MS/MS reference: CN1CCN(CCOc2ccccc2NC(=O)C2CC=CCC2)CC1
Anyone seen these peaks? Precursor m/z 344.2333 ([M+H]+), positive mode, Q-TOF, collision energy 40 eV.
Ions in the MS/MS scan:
70.0656 21 C4H8N+
81.0703 5 C6H9+
84.0811 43 C5H10N+
97.0764 2 C5H9N2+
98.0843 11 C5H10N2+
112.0998 6 C6H12N2+
127.1235 100 C7H15N2+
236.1764 2 C13H22N3O+
Ion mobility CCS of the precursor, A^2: 181.5
